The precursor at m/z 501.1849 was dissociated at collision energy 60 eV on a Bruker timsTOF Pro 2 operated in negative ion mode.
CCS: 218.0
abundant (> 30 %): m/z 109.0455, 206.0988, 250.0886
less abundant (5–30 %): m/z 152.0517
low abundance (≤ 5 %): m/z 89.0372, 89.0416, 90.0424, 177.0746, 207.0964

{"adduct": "[2M-H]-", "neutral_mass": "251.0958", "formula": "C13H14FNO3", "fragments": "250.0886 C13H13FNO3-; 206.0988 C12H13FNO-; 152.0517 C8H7FNO-; 109.0455 C7H6F-", "name": "1-(3-fluoro-4-methylbenzoyl)pyrrolidine-3-carboxylic acid", "smiles": "Cc1ccc(C(=O)N2CCC(C(=O)O)C2)cc1F"}
